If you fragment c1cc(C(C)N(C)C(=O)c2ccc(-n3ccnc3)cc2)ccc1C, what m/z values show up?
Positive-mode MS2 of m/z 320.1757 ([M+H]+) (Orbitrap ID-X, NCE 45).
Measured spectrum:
strong (>30%): 202.0972 [C11H12N3O+] 144.0680 [C9H8N2+]
medium (5-30%): 320.1754 [C20H22N3O+] 200.0816 [C11H10N3O+] 145.0758 [C9H9N2+]
weak (<5%): 171.0551 [C10H7N2O+] 118.0649 [C8H8N+] 58.0286 [C2H4NO+]
